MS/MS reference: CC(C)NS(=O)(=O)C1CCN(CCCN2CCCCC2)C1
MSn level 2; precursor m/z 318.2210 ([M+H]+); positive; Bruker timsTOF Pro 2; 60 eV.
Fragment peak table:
- Dominant (> 30 %): 98.0972
- Intermediate (5–30 %): 82.0659, 126.1282, 163.0545
- Minor (≤ 5 %): 70.0666, 84.0815, 110.0970
CCS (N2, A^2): 171.2
